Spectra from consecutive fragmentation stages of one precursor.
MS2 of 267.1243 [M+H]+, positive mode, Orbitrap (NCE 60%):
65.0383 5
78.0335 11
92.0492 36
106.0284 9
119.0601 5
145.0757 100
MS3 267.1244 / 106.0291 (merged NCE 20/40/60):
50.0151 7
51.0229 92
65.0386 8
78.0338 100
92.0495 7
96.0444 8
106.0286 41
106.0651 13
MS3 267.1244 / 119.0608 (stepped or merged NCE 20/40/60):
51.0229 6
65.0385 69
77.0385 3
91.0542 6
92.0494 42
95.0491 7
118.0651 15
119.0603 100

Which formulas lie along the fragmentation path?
C15H15N4O+, minus C9H11N3 gives C6H4NO+
C15H15N4O+, minus C8H8N2O gives C7H7N2+
{"formula": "C15H14N4O", "smiles": "CC(NC(=O)c1cccnc1)c1nc2ccccc2[nH]1"}
